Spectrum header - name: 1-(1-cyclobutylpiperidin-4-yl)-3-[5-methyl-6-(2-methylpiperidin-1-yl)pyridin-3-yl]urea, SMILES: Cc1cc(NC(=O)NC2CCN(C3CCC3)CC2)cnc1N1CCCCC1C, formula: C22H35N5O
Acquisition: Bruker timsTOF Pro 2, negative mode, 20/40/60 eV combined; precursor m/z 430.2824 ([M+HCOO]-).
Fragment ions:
data:
  121.064: 66
  147.080: 137
  204.151: 999  # C12H18N3-
  384.277: 910  # C22H34N5O-
  430.283: 31
CCS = 224.7
